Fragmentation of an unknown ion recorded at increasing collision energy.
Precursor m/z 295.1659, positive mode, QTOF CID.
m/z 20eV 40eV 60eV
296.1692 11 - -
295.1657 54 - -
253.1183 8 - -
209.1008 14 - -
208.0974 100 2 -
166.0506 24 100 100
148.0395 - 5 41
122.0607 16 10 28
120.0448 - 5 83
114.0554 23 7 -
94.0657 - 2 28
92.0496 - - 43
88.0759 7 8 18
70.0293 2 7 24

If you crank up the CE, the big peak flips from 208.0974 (C11H14NO3+) to 166.0506 (C8H8NO3+).
1. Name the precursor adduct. [M+H]+
2. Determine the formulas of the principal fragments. 208.0974 C11H14NO3+; 166.0506 C8H8NO3+; 148.0395 C8H6NO2+; 122.0607 C7H8NO+; 120.0448 C7H6NO+; 114.0554 C5H8NO2+; 94.0657 C6H8N+; 92.0496 C6H6N+
3. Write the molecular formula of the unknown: C15H22N2O4
4. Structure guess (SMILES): Cc1[nH]c(C(=O)N2CCOCC2)c(C)c1C(=O)OC(C)C
